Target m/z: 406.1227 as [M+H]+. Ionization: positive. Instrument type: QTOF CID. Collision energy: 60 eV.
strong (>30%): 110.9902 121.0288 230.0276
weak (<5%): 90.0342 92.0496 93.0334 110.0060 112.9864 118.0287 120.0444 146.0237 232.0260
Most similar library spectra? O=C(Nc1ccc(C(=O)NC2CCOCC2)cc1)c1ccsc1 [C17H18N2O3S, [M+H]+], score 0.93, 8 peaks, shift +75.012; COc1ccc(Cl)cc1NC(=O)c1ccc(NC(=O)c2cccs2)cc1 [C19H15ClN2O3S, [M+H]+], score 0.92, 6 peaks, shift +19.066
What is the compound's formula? C22H19N3O3S
Elemental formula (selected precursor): C22H20N3O3S+
Formula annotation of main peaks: 230.0276 C12H8NO2S+, 146.0237 C8H4NO2+, 110.9902 C5H3OS+
Suggested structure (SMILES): O=C(Nc1cccc(C(=O)NC2CC2)c1)c1ccc(NC(=O)c2cccs2)cc1
